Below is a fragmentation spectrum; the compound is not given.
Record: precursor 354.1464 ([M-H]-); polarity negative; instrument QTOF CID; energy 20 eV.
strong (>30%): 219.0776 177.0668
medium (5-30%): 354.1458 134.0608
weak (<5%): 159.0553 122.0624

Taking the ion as [M-H]-, the neutral mass is 354.1464 + 1.0073 = 355.1537 Da.
Filtering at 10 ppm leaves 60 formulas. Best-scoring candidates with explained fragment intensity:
C12H21N9O2S -0.6 ppm, 100%
C19H21N3O4 +1.3 ppm, 100%
C16H22FN3O5 -1.9 ppm, 100%
C17H26NO5P -3.3 ppm, 100%
C14H22ClN7O2 +3.7 ppm, 100%
Equal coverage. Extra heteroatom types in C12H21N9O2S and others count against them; C19H21N3O4 stands (+1.3 ppm, RDBE 11).
Breaking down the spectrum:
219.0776 C11H11N2O3-, loss of C8H9NO
177.0668 C9H9N2O2-, loss of C10H11NO2
159.0553 C9H7N2O-, loss of C10H13NO3
134.0608 C8H8NO-, loss of C11H12N2O3
Proposed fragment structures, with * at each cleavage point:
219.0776 *NC(=O)C1CN(C(C)=O)c2ccccc2O1
177.0668 *C(=O)NCc1c(C)cc(C)[nH]c1=O
134.0608 *Cc1c(C)cc(C)[nH]c1=O
These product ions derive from CC(=O)N1CC(C(=O)NCc2c(C)cc(C)[nH]c2=O)Oc2ccccc21, molecular formula C19H21N3O4.
